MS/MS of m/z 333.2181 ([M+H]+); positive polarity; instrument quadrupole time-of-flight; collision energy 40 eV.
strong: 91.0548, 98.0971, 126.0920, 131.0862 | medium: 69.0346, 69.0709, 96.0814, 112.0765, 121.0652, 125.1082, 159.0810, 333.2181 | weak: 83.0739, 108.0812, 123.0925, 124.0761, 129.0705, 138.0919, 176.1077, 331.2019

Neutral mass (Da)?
332.2100
Report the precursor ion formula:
C19H29N2O3+
Annotate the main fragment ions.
159.0810 C11H11O+, 131.0862 C10H11+, 126.0920 C7H12NO+, 125.1082 C7H13N2+, 98.0971 C6H12N+, 91.0548 C7H7+, 69.0709 C5H9+, 69.0346 C4H5O+
What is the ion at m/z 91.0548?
C7H7+
Seeing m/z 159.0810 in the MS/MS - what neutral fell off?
C8H18N2O2
What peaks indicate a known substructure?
91.0548 = benzyl/tropylium
Predicted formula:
C19H28N2O3
From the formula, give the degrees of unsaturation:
7
Q: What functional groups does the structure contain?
ester, amide, methoxy, tertiary amine, benzene ring, pyrrolidine
Identity:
rac-methyl 2-benzyl-3-{[(2R,3R)-1,2-dimethylpyrrolidin-3-yl]formamido}butanoate
Propose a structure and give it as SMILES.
COC(=O)C(Cc1ccccc1)C(C)NC(=O)C1CCN(C)C1C
